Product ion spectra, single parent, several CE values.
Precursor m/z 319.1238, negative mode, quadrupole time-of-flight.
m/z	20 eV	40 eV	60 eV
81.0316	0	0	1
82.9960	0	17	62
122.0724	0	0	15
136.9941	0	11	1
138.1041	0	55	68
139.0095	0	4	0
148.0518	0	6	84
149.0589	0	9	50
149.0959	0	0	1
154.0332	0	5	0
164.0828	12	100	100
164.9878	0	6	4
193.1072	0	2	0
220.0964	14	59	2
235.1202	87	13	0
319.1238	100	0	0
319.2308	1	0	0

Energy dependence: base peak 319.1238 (C15H19N4O2S-) at low CE -> 164.0828 (C8H10N3O-) at high CE.
ADDUCT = [M-H]-
FRAGMENTS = 235.1202 C11H15N4O2-; 220.0964 C10H12N4O2-; 164.0828 C8H10N3O-; 148.0518 C7H6N3O-; 138.1041 C7H12N3-; 122.0724 C6H8N3-; 82.9960 C4H3S-
FORMULA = C15H20N4O2S
NAME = N-(3-tert-butyl-1H-pyrazol-5-yl)-2-[N-methyl-1-(thiophen-2-yl)formamido]acetamide
SMILES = c1(C(C)(C)C)cc(NC(=O)CN(C)C(=O)c2cccs2)[nH]n1
